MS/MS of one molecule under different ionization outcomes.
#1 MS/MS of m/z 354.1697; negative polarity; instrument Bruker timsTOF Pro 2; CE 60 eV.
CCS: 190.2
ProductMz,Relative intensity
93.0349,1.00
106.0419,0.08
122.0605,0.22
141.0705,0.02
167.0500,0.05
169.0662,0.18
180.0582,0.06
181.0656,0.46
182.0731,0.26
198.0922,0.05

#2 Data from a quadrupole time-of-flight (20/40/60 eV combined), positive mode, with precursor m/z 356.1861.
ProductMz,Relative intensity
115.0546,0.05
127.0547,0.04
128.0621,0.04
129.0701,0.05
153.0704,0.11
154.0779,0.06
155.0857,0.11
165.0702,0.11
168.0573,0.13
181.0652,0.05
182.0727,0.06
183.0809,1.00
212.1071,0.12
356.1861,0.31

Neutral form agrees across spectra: 355.1770 from 354.1697 as [M-H]-, 355.1788 from 356.1861 as [M+H]+.
Formula: C21H25NO4
Fragments: from the [M-H]- precursor, 182.0731 C13H10O-, 181.0656 C13H9O-, 169.0662 C12H9O-, 122.0605 C7H8NO-, 93.0349 C6H5O-
Smiles: O=C(O)C(CNCc1cccc(Oc2ccccc2)c1)C1CCOCC1
Name: 2-(oxan-4-yl)-3-{[(3-phenoxyphenyl)methyl]amino}propanoic acid
